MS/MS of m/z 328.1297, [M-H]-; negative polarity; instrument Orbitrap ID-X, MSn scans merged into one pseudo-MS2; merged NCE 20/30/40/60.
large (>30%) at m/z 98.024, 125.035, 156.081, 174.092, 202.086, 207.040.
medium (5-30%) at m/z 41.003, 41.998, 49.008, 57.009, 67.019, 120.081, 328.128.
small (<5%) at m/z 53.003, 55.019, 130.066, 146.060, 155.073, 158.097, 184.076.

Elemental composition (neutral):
C17H19N3O4
Formula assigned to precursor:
C17H18N3O4-
Annotate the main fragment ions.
202.086 C12H12NO2-; 125.035 C5H5N2O2-; 98.024 C4H4NO2-
Can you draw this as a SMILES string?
Cc1ccc(NC(=O)CCC(=O)NNC(=O)c2ccco2)c(C)c1
